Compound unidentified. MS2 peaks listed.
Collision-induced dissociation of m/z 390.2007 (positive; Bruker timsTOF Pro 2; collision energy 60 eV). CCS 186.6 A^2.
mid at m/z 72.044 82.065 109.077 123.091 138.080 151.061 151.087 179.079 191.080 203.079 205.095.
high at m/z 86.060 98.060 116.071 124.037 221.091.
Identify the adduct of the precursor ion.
[M+H]+
Identify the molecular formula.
C18H26F3N3O3
Proposed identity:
3-(cyclopropylmethoxy)-1-{3-[3,5-dimethyl-1-(2,2,2-trifluoroethyl)-1H-pyrazol-4-yl]morpholin-4-yl}propan-1-one
Suggested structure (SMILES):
FC(F)(F)Cn1nc(C)c(C2COCCN2C(=O)CCOCC2CC2)c1C
